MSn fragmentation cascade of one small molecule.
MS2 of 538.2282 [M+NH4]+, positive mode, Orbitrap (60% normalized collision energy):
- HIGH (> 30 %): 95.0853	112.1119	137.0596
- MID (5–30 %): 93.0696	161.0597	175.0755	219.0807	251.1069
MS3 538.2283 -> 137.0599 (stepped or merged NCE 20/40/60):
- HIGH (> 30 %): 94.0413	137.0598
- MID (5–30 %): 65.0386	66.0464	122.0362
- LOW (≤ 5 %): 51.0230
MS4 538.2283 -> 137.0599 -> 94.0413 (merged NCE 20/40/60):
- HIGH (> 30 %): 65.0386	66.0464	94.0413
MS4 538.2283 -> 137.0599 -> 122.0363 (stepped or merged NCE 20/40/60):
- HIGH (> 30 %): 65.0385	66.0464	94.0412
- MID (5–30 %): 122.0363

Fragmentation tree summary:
C26H36NO11+ -(C18H27NO9)-> C8H9O2+ -(C2H3O)-> C6H6O+
C26H36NO11+ -(C18H27NO9)-> C8H9O2+ -(CH3)-> C7H6O2+
formula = C26H32O11
name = Dehydrodiconiferyl alcohol 4-O-beta-D-glucopyranoside
smiles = COc1cc(C2Oc3c(OC)cc(C=CCO)cc3C2CO)ccc1OC1OC(CO)C(O)C(O)C1O
reported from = Pedicularis torta, Pedicularis longiflora
